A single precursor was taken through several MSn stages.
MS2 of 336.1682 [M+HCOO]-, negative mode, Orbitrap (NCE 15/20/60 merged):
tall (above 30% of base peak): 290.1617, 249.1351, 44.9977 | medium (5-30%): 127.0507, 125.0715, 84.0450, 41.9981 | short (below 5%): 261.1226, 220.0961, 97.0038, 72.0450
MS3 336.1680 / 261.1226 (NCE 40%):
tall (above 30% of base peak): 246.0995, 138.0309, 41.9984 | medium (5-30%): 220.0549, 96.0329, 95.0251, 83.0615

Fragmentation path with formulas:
C15H22N5O4-, minus C3H7O2 gives C12H15N5O2-
Question: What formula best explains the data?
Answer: C14H21N5O2
Question: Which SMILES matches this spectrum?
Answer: CCc1onc(C)c1NC(=O)NCc1c(C)nn(C)c1C
